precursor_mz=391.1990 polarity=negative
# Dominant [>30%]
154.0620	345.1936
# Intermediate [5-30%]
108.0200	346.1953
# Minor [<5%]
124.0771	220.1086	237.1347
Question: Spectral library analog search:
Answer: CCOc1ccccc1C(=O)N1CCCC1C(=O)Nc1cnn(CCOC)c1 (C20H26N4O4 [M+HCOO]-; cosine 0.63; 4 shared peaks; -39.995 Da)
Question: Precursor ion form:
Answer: [M+HCOO]-
Question: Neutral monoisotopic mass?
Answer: 346.2005
Question: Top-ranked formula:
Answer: C18H26N4O3
Question: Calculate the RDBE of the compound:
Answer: 8
Question: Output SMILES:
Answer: C1CC=CC1CC(=O)N1CCC(n2[nH]cc(C(=O)OCC)c2=N)CC1
Question: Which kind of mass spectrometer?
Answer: Bruker timsTOF Pro 2
Question: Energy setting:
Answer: stepped 20/40/60 eV
Question: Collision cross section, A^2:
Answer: 205.4
